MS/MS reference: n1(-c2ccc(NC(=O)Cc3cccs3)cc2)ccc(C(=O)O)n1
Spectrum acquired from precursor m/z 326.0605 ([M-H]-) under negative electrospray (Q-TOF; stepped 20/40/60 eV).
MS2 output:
strong (>30%): 184.0509 282.0697
medium (5-30%): 157.0643 326.0599
weak (<5%): 96.0038 106.0546 133.0399 157.0416 158.0726 231.0630
